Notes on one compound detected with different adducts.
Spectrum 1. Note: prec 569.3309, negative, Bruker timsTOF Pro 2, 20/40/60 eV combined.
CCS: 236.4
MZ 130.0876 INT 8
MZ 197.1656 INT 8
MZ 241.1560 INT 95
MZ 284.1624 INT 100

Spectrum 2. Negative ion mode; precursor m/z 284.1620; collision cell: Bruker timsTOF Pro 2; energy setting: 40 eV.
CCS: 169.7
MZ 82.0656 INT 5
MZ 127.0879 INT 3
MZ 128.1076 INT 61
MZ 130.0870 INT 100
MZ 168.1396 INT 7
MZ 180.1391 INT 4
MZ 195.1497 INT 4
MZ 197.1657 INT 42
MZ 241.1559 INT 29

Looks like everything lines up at 285.1691 from 569.3309 as [2M-H]-, 285.1693 from 284.1620 as [M-H]- neutral.
formula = C13H23N3O4
fragments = from the [M-H]- precursor, 241.1559 C12H21N2O3-, 197.1657 C11H21N2O-, 168.1396 C10H18NO-, 130.0870 C6H12NO2-, 128.1076 C7H14NO-
smiles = CC(C)CC(NC(=O)C1CCCN(C(N)=O)C1)C(=O)O
